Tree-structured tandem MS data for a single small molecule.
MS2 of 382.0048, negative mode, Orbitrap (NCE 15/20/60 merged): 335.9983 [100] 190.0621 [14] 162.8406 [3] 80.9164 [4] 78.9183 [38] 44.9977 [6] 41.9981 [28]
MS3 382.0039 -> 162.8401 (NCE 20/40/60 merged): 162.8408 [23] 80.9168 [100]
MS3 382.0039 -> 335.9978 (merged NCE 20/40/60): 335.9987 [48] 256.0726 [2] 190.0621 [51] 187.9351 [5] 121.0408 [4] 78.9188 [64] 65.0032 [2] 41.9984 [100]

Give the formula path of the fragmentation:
C14H13BrN3O5- -(CH2O2)-> C13H11BrN3O3-
Q: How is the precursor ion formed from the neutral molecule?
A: [M+HCOO]-
Q: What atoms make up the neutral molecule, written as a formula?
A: C13H12BrN3O3
Q: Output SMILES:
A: O=C(NCCNC(=O)c1ccc(Br)o1)c1cccnc1
